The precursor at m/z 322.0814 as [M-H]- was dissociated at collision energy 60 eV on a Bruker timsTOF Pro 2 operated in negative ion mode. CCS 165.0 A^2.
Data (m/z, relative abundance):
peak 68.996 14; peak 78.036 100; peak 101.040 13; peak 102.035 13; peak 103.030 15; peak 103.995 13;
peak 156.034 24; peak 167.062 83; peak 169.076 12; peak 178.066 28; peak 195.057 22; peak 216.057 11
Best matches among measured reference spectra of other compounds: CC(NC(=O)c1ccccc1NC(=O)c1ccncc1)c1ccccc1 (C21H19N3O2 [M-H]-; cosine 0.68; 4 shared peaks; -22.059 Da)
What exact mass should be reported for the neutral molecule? 323.0882
Formulas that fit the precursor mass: C15H12F3N3O2 (+1.6 ppm), C7H16F3N5O4S (+3.6 ppm), C10H15F2N5O3S (+7.1 ppm), C8H17F4N5S2 (+7.8 ppm); 66 CHNOPSFCl formulas within 10 ppm
Provide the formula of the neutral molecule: C15H12F3N3O2
Groups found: amide, benzene ring, pyridine, trifluoromethyl
Can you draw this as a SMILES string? O=C(Nc1ccccc1C(=O)NCC(F)(F)F)c1ccncc1
